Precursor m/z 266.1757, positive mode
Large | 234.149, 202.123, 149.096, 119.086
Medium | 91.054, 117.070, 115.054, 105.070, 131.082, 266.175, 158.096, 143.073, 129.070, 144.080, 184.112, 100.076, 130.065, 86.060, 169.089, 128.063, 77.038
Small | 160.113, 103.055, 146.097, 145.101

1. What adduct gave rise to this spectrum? [M+H]+
2. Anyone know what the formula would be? C15H23NO3
3. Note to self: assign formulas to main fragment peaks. 234.149 C14H20NO2+, 202.123 C13H16NO+, 149.096 C10H13O+, 119.086 C9H11+, 117.070 C9H9+, 115.054 C9H7+, 105.070 C8H9+, 91.054 C7H7+
4. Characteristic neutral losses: CH4O (methanol) to 234.149
5. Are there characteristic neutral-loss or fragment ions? 91.054 = benzyl/tropylium
6. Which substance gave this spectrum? 4-(2,2-dimethoxyethyl)-2-(2-methylphenyl)morpholine
7. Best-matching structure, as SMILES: COC(CN1CCOC(c2ccccc2C)C1)OC
8. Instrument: Bruker timsTOF Pro 2
9. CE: 20/40/60 eV combined
10. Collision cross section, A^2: 162.5
